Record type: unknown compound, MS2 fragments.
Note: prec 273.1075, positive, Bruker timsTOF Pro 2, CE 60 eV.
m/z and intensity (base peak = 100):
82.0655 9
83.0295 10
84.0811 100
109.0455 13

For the [M+H]+ case the neutral comes to 273.1075 - 1.0073 = 272.1002 Da.
Accurate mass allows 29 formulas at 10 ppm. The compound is C12H17FN2O2S (+2.7 ppm, 5 rings plus double bonds).
Annotated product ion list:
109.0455 C7H6F+, loss of C5H12N2O2S; fluorobenzyl
84.0811 C5H10N+, loss of C7H8FNO2S; tetrahydropyridinium (piperidine type)
82.0655 C5H8N+, loss of C7H10FNO2S
Fragment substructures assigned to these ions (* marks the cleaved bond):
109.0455 *c1cccc(F)c1C
84.0811 *C1CCCNC1
82.0655 *C1CCCNC1
The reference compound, c1(S(=O)(=O)NC2CCCNC2)cccc(F)c1C, has the formula C12H17FN2O2S.
